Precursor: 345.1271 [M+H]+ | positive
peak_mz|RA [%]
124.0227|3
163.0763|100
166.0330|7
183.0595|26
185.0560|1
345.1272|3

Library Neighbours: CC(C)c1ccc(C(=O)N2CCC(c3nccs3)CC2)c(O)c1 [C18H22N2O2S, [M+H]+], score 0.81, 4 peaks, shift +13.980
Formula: C18H20N2O3S
Smiles: CC(C)(NC(=O)CSCc1ccccn1)c1ccc2c(c1)OCO2
Instrument: Bruker timsTOF Pro 2
Collision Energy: 20 eV
Ccs: 174.5
